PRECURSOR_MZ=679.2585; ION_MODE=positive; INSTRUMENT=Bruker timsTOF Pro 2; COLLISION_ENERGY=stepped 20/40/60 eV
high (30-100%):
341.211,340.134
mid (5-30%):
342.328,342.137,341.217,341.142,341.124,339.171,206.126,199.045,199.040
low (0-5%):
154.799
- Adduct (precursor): [2M+H]+
- Which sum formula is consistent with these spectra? C15H21N3O4S
- List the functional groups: methoxy, sulfonamide, benzene ring
- Inferred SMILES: COc1c(C)cc(S(=O)(=O)Nc2nnc(C(C)(C)C)o2)cc1C
